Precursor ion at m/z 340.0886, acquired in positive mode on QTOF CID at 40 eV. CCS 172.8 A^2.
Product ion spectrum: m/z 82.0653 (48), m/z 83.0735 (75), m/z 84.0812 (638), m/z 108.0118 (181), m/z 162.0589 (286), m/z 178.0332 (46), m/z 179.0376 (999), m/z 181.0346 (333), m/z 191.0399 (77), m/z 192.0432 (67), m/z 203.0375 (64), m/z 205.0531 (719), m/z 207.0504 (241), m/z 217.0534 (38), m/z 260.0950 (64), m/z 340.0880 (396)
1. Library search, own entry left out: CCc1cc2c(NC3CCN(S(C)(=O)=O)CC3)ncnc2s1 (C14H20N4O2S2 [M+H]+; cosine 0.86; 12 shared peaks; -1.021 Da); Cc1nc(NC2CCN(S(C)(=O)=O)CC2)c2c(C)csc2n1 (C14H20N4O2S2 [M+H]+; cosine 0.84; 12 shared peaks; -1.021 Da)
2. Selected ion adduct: [M+H]+
3. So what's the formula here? C15H18ClN3O2S
4. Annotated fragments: 205.0531 C11H10ClN2+, 179.0376 C9H8ClN2+, 84.0812 C5H10N+
5. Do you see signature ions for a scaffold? 84.0812 = tetrahydropyridinium (piperidine type)
6. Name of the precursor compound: 6-chloro-N-(1-methanesulfonylpiperidin-4-yl)quinolin-4-amine
7. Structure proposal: CS(=O)(=O)N1CCC(Nc2ccnc3ccc(Cl)cc23)CC1
